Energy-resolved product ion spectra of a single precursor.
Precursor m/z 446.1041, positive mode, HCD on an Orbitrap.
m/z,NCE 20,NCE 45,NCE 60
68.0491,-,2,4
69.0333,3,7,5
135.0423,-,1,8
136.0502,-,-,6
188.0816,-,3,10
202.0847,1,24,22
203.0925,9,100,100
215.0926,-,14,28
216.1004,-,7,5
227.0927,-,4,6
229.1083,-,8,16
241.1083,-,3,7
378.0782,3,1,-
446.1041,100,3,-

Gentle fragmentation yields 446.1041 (C20H21ClN5O3S+) as the main ion, while stronger fragmentation makes 203.0925 (C10H11N4O+) the main ion.
Adduct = [M+H]+
Fragments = 229.1083 C12H13N4O+, 215.0926 C11H11N4O+, 203.0925 C10H11N4O+
Formula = C20H20ClN5O3S
Smiles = O=S(=O)(c1cccc(Cl)c1)N1CCN(c2ccc(-c3noc(C4CC4)n3)cn2)CC1
